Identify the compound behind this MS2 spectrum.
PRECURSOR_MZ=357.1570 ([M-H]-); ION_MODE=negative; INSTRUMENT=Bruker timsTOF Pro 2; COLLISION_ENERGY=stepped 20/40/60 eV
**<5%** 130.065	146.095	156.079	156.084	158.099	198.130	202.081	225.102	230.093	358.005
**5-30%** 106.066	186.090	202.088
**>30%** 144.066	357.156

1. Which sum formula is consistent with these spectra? C18H22N4O4
2. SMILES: Cc1ccc(-n2nnc(CC(=O)N3CCOC(CC(=O)O)C3)c2C)cc1
3. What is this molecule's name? 2-(4-{2-[5-methyl-1-(4-methylphenyl)-1H-1,2,3-triazol-4-yl]acetyl}morpholin-2-yl)acetic acid
